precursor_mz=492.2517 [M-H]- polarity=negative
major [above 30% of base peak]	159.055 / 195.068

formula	C29H31N7O
name	1-{3,4-DIMETHYL-2-PHENYL-2H-PYRAZOLO[3,4-D]PYRIDAZIN-7-YL}-N-[2-(1H-INDOL-3-YL)ETHYL]PIPERIDINE-4-CARBOXAMIDE
smiles	Cc1nnc(N2CCC(C(=O)NCCc3c[nH]c4ccccc34)CC2)c2nn(-c3ccccc3)c(C)c12
instrument	Orbitrap ID-X
collision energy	NCE 20/60 merged
